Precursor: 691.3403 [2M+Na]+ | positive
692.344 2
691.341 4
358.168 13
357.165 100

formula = C15H22N6O3
instrument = Bruker timsTOF Pro 2
collision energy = 20 eV
ccs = 247.8
